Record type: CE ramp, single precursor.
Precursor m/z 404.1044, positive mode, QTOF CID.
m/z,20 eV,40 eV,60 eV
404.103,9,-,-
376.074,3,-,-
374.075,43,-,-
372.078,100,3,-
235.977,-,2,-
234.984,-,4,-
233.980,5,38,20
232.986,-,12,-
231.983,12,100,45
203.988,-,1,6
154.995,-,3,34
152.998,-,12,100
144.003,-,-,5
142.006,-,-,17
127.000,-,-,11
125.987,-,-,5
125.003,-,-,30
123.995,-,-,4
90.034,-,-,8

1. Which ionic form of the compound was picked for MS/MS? [M+H]+
2. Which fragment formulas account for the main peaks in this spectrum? 372.078 C15H19ClN3O4S+; 231.983 C8H7ClNO3S+
3. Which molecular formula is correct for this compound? C16H22ClN3O5S
4. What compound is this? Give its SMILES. COC(=O)N1CCC(CNC(=O)c2ccc(Cl)c(NS(C)(=O)=O)c2)CC1
